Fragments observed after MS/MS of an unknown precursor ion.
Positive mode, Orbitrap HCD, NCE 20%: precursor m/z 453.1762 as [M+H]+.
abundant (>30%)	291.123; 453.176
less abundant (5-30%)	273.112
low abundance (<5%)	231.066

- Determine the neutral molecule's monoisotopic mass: 452.1682
- Best-matching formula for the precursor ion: C22H29O10+
- Assign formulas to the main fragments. 291.123 C16H19O5+; 273.112 C16H17O4+; 231.066 C13H11O4+
- Peak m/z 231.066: C13H11O4+
- Which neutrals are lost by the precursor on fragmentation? C6H10O5 (an anhydrohexose) to 291.123, C6H12O6 (a hexose) to 273.112
- Give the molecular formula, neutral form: C22H28O10
- Degrees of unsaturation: 9
- Which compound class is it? 1-benzopyrans
- Origin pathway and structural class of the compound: Polyketides / Chromanes
- Substructures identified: alcohol, methoxy, glycoside, benzene ring
- Elucidated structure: COc1c2c(cc3oc(C)cc(=O)c13)OC(C(C)(C)OC1OC(CO)C(O)C(O)C1O)C2
- Which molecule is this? 5-O-Methylvisammioside
